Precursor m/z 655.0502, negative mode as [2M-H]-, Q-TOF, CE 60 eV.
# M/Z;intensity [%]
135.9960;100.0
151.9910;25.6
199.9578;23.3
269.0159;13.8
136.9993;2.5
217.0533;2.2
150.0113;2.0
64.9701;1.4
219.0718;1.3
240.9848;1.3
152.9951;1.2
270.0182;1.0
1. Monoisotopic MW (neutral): 328.0285
2. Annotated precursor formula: C26H25Cl2N4O8S2-
3. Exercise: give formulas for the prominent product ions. 199.9578 C7H3ClNO2S-, 135.9960 C7H3ClN-
4. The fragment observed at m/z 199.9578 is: C7H3ClNO2S-
5. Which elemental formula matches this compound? C13H13ClN2O4S
6. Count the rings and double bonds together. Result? 8
7. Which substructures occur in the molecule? carboxylic acid, nitrile, sulfonamide, benzene ring, aryl chloride
8. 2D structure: N#Cc1cc(Cl)ccc1S(=O)(=O)N(CC(=O)O)C1CCC1
9. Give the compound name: 2-(N-cyclobutyl-4-chloro-2-cyanobenzenesulfonamido)acetic acid
